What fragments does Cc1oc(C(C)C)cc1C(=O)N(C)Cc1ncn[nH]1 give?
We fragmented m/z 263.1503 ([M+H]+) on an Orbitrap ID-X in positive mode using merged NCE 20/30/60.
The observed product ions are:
# S (above 30% of base peak)
43.0177 [C2H3O+]	151.0753 [C9H11O2+]
# M (5-30%)
81.0696 [C6H9+]	263.1504 [C13H19N4O2+]
# W (below 5%)
79.0540 [C6H7+]	105.0697 [C8H9+]	109.0646 [C7H9O+]	139.0615 [C5H7N4O+]
